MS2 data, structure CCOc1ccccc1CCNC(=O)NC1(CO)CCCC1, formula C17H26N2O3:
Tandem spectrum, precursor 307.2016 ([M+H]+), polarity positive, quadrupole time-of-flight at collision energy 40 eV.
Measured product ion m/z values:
	moz 77.039, int 4, ion C6H5+
	moz 79.055, int 6, ion C6H7+
	moz 81.070, int 24, ion C6H9+
	moz 91.054, int 3, ion C7H7+
	moz 93.070, int 7, ion C7H9+
	moz 98.097, int 3, ion C6H12N+
	moz 103.055, int 6, ion C8H7+
	moz 105.070, int 8, ion C8H9+
	moz 116.107, int 6, ion C6H14NO+
	moz 121.065, int 100, ion C8H9O+
	moz 149.096, int 30, ion C10H13O+
	moz 192.102, int 4, ion C11H14NO2+
CCS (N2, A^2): 170.3
